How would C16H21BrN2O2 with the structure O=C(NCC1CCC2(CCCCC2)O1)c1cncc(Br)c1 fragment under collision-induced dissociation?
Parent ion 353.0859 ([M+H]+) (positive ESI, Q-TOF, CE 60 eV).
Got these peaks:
M/Z  Relative intensity
76.0194  7
77.0396  12
78.0348  5
79.0427  7
79.0557  7
91.0551  7
93.0701  6
130.9491  8
155.9448  100
156.9523  28
157.9603  25
160.0641  5
183.9399  33
185.9551  21
200.9663  5
224.9667  8
Ion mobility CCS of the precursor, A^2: 182.7
